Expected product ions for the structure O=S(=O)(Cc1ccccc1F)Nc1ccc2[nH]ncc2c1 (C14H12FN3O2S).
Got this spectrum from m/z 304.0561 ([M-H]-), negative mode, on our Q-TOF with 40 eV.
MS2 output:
102.0348 3 C7H4N-
104.0381 33
130.0412 30 C7H4N3-
131.0491 100
195.0105 4 C7H5N3O2S-
208.0888 3
CCS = 166.4
